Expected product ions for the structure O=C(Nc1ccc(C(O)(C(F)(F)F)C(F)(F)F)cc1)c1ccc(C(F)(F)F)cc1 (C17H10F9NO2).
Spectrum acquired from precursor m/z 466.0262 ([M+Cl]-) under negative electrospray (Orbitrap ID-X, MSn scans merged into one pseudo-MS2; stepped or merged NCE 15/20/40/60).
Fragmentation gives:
68.996 5 CF3-
145.027 18 C7H4F3-
189.017 2
214.012 7 C9H3F3NO2-
264.063 4
284.014 3
360.045 50
430.048 100 C17H9F9NO2-
